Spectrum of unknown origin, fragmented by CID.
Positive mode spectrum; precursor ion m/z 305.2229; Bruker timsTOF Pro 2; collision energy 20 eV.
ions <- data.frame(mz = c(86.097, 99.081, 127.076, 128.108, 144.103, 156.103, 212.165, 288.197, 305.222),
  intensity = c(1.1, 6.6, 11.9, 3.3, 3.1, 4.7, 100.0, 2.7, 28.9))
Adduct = [M+H]+
Formula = C18H28N2O2
Smiles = CC(C)C(CNC(=O)C1CCOCC1C)Nc1ccccc1
